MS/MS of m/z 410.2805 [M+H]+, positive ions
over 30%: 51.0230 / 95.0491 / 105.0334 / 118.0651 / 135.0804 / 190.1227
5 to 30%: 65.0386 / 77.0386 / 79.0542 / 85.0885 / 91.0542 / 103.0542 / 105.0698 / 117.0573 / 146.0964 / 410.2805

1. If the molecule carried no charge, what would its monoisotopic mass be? 409.2729
2. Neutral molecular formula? C25H35N3O2
3. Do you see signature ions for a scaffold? 105.0334 = benzoyl, 91.0542 = benzyl/tropylium, 77.0386 = phenyl
4. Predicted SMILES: CCN(CC)Cc1ccc(C(=O)N(CCc2ccccc2OC)C2CCNC2)cc1
5. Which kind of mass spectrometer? Orbitrap ID-X, MSn scans merged into one pseudo-MS2
6. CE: stepped or merged NCE 20/40/45/60
